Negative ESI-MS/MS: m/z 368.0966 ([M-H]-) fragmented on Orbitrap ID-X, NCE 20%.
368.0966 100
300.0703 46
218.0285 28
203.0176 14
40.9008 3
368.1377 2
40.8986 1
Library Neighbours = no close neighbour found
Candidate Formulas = C11H18F6N3O2P (-0.6 ppm), C12H15N7O7 (+1.6 ppm), C17H20FNO5S (-2.0 ppm), C9H19ClF3N5O5 (+3.2 ppm), C14H20N5O3PS (+3.9 ppm); 54 CHNOPSFCl formulas within 5 ppm
Formula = C17H20FNO5S
Precursor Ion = C17H19FNO5S-
Groups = alcohol; sulfonamide; benzene ring; furan; aryl fluoride
Smiles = CCOc1ccc(S(=O)(=O)NCC(O)(c2ccco2)C2CC2)cc1F
